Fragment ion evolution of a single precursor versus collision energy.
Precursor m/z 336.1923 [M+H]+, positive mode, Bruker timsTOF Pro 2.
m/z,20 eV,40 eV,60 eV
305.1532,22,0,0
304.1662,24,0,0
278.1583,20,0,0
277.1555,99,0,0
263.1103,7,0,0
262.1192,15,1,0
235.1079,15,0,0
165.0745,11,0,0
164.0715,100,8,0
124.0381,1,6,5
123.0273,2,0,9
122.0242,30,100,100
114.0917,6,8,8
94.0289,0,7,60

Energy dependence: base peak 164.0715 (C9H10NO2+) at low CE -> 122.0242 (C6H4NO2+) at high CE.
Q: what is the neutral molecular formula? C17H25N3O4
SMILES: c1ccnc(OC(C)C)c1C(=O)N1CCCC1(COC)C(=O)NC
Name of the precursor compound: 2-(methoxymethyl)-N-methyl-1-[2-(propan-2-yloxy)pyridine-3-carbonyl]pyrrolidine-2-carboxamide
